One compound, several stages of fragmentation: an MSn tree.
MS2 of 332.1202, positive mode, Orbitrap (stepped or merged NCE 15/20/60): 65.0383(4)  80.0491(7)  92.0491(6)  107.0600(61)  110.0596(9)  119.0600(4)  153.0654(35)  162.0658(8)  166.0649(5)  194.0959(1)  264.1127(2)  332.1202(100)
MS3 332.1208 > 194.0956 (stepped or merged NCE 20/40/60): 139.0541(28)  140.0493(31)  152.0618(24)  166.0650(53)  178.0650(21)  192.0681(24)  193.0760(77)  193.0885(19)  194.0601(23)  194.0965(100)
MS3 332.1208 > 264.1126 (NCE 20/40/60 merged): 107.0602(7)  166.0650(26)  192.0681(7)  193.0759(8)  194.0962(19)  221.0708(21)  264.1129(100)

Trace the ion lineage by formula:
C17H16F2N3O2+ -(CH2F2O)-> C16H14N3O+
1. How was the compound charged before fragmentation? [M+H]+
2. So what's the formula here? C17H15F2N3O2
3. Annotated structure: CC(NC(=O)c1ccc2cncn2c1)c1cccc(OC(F)F)c1
